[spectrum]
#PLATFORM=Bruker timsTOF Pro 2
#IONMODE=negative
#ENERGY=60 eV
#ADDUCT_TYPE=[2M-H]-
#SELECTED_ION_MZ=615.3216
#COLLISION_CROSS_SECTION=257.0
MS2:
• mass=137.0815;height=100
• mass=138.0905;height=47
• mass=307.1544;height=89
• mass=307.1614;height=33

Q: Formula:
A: C18H20N4O
Q: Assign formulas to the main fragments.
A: 307.1544 C18H19N4O-; 138.0905 C8H12NO-; 137.0815 C6H9N4-
Q: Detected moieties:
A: amide, benzene ring, pyrrolidine
Q: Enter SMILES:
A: O=C(C1CC12CCc1ccccc12)N1CCC(c2nnc[nH]2)C1
